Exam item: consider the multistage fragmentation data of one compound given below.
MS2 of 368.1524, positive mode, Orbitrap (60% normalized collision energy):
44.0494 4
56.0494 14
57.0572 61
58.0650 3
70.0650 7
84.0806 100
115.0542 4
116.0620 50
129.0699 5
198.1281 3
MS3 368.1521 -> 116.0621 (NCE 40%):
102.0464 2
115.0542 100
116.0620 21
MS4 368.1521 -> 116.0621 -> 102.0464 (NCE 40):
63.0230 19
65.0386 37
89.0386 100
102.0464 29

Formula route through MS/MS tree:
C21H23ClN3O+ -(C12H15ClN3O)-> C9H8+ -(CH2)-> C8H6+
Question: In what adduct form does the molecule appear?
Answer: [M+H]+
Question: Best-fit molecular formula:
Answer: C21H22ClN3O
Question: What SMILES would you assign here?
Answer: N#Cc1ccc(OC2c3ccccc3CC2N2CCCC(N)C2)c(Cl)c1
